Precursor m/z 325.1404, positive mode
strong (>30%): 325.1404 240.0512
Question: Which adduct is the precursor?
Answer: [M+H]+
Question: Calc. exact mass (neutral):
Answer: 324.1330
Question: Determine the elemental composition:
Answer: C16H24N2OS2
Question: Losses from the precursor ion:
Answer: C5H11N (piperidine) to 240.0512
Question: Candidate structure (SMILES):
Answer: c1csc(C(=O)N2CCCSCC2CN2CCCCC2)c1
Question: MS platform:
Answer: Orbitrap ID-X
Question: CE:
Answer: 20% (normalized)
